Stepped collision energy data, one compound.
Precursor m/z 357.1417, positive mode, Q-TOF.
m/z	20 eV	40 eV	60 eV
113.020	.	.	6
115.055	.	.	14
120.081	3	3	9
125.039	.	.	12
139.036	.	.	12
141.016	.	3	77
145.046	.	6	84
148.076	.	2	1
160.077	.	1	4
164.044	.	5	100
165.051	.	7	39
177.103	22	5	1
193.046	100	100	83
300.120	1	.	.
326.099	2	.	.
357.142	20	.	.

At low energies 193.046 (C11H7F2O+) dominates the spectrum; 164.044 (C10H6F2+) does so at high energies.
Question: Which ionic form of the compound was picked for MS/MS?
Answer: [M+H]+
Question: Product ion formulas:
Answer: 193.046 C11H7F2O+; 165.051 C10H7F2+; 164.044 C10H6F2+
Question: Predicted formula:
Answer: C20H18F2N2O2
Question: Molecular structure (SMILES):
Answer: CNC(=O)c1cccc(NCc2ccc(-c3c(F)cccc3F)o2)c1C
